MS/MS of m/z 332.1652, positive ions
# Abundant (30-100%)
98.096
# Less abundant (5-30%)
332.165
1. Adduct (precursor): [M+H]+
2. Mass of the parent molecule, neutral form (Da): 331.1579
3. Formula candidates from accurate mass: C15H21N7S (0.0 ppm), C12H22FN7OS (-3.4 ppm), C17H22ClN5 (+4.7 ppm); 22 CHNOPSFCl formulas within 5 ppm
4. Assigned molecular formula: C15H21N7S
5. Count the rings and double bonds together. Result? 9
6. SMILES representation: CC(C)c1cc(-c2nn3c(CN4CCCCC4)nnc3s2)n[nH]1
7. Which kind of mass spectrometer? Orbitrap ID-X
8. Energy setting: NCE 20
